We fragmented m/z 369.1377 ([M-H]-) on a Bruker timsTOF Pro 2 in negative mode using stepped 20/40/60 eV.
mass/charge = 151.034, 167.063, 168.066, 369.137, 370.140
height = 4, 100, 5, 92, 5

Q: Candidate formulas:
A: C21H23ClN2O2 (+0.5 ppm), C17H24FN2O4P (-2.1 ppm), C14H25F2N2O5P (-5.2 ppm), C15H25ClF2N2O4 (-5.7 ppm), C14H25F3N4S2 (-6.2 ppm); 87 CHNOPSFCl formulas within 10 ppm
Q: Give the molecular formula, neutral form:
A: C21H23ClN2O2
Q: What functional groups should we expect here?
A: amide, benzene ring, aryl chloride
Q: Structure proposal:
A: CC(=O)N1CCc2cc(NC(=O)C(c3ccc(Cl)cc3)C(C)C)ccc21
